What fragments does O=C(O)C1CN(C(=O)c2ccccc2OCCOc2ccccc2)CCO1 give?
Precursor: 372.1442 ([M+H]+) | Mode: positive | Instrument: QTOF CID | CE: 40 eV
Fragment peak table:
medium (5-30%) at m/z 77.039 93.070 121.029 121.065 147.044.
strong (>30%) at m/z 91.055 95.050 119.050.
Ion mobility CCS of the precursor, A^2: 184.5
